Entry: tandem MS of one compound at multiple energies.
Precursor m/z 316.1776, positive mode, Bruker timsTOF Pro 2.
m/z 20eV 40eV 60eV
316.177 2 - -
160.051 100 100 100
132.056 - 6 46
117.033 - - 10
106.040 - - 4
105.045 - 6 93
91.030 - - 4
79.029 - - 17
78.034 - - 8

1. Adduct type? [M+H]+
2. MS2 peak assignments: 160.051 C8H6N3O+, 132.056 C7H6N3+, 105.045 C6H5N2+
3. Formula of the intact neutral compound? C16H21N5O2
4. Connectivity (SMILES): Cc1nn2cccnc2c1C(=O)N1CCN(C(=O)C(C)C)CC1
5. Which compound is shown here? 2-methyl-1-(4-{2-methylpyrazolo[1,5-a]pyrimidine-3-carbonyl}piperazin-1-yl)propan-1-one
